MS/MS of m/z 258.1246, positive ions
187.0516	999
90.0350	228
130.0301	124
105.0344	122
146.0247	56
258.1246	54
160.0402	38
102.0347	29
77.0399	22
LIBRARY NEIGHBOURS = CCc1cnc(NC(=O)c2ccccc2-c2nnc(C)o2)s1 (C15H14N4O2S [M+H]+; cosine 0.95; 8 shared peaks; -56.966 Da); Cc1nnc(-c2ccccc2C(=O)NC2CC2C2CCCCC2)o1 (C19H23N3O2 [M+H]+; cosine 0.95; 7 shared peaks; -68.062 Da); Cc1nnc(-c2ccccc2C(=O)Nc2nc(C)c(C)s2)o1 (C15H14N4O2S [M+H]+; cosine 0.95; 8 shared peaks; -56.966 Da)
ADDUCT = [M+H]+
FORMULA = C14H15N3O2
FRAGMENTS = 187.0516 C10H7N2O2+; 130.0301 C8H4NO+; 105.0344 C7H5O+; 90.0350 C6H4N+
SMILES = Cc1nnc(-c2ccccc2C(=O)N2CCCC2)o1
INSTRUMENT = Bruker timsTOF Pro 2
COLLISION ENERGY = stepped 20/40/60 eV
CCS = 156.0
